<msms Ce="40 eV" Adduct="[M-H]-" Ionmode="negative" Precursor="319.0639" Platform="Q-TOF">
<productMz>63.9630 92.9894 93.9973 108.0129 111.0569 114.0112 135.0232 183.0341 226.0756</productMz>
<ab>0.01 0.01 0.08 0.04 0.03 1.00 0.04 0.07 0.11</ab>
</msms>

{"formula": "C11H17ClN4O3S", "precursor_ion": "C11H16ClN4O3S-", "fragments": "226.0756 C10H13ClN3O-; 135.0232 C3H7N2O2S-; 114.0112 C5H5ClN-; 108.0129 C2H6NO2S-; 93.9973 CH4NO2S-", "groups": "amide; sulfonamide; piperazine; aryl chloride", "smiles": "CNS(=O)(=O)N1CCN(C(=O)c2cc(Cl)cn2C)CC1"}
